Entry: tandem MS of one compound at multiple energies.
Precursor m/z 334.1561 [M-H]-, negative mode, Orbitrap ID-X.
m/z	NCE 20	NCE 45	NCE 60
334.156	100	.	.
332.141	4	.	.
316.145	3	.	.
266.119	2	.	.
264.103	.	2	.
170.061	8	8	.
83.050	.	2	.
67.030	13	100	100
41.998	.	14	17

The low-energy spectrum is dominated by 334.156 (C20H20N3O2-), the high-energy spectrum by 67.030 (C3H3N2-).
{"fragments": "67.030 C3H3N2-, 41.998 CNO-", "formula": "C20H21N3O2", "smiles": "O=C(NC1CC(Cn2ccnc2)CC1O)c1ccc2ccccc2c1"}
